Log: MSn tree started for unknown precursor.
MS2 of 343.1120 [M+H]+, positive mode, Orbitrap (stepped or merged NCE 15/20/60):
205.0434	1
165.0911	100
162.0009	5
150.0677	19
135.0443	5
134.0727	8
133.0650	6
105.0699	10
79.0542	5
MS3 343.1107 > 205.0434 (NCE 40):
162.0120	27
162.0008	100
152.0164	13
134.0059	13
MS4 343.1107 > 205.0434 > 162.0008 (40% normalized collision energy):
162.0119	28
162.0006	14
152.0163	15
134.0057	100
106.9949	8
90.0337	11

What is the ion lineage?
C18H19N2O3S+ -(C8H10O2)-> C10H9N2OS+ -(C2H5N)-> C8H4NOS+
1. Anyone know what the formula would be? C18H18N2O3S
2. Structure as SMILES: c1cc(OC)c(OC)cc1C(C)NC(=O)c1ccc2ncsc2c1
3. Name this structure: N-[1-(3,4-dimethoxyphenyl)ethyl]-1,3-benzothiazole-6-carboxamide
